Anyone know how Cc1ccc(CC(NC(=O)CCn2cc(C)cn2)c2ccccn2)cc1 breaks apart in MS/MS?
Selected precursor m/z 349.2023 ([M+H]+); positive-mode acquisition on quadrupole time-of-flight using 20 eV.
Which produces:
- 137.072: 288 "C7H9N2O+"
- 196.113: 182 "C14H14N+"
- 249.139: 25 "C17H17N2+"
- 267.150: 999 "C17H19N2O+"
- 349.203: 180 "C21H25N4O+"
